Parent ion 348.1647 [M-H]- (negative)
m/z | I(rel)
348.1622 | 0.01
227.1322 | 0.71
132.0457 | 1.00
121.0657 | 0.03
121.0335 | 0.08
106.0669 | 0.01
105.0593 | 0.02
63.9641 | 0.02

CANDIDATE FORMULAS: C12H27N7OS2 (+0.4 ppm), C19H27NO3S (+2.3 ppm), C14H28ClN5OS (+4.8 ppm), C10H26F2N5O4P (+8.4 ppm); 38 CHNOPSFCl formulas within 10 ppm
FORMULA: C19H27NO3S
FRAGMENTS: 227.1322 C15H17NO-, 132.0457 C8H6NO-, 121.0335 C4H9O2S-
NAME: 2-(cyclohex-1-en-1-yl)-N-{3-[(2-methylpropane-2-sulfonyl)methyl]phenyl}acetamide
SMILES: c1(NC(=O)CC2=CCCCC2)cccc(CS(=O)(=O)C(C)(C)C)c1
INSTRUMENT: Bruker timsTOF Pro 2
COLLISION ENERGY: 40 eV
CCS: 190.2
